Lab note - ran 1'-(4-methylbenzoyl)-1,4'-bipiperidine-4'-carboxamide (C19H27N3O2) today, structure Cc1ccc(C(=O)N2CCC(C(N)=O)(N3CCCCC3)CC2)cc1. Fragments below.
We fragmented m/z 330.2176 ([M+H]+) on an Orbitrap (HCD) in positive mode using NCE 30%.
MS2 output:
84.080 [8.8] C5H10N+, 109.075 [100.0] C6H9N2+, 119.049 [56.1] C8H7O+, 150.127 [17.3] C10H16N+, 200.107 [32.8] C13H14NO+, 215.118 [18.4] C13H15N2O+, 285.196 [94.4] C18H25N2O+, 330.218 [14.2] C19H28N3O2+
